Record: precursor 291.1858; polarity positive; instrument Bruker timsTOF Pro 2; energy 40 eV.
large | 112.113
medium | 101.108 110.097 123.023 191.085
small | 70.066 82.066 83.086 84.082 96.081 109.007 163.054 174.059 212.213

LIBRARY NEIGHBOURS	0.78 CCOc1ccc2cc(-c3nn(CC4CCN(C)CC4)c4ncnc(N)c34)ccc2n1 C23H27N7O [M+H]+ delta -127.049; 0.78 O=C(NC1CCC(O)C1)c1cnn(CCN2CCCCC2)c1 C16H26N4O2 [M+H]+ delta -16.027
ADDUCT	[M+H]+
CANDIDATE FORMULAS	C12H26N4O2S (+3.0 ppm), C17H23FN2O (-3.2 ppm), C19H27Cl (-5.5 ppm); 12 CHNOPSFCl formulas within 10 ppm
FORMULA	C12H26N4O2S
FRAGMENTS	191.085 C7H15N2O2S+, 112.113 C7H14N+, 110.097 C7H12N+
RDBE	2
GROUPS	tertiary amine, sulfonamide, piperidine, piperazine
SMILES	CN1CCN(CC2(C)CCN(S(N)(=O)=O)CC2)CC1
NAME	4-methyl-4-[(4-methylpiperazin-1-yl)methyl]piperidine-1-sulfonamide
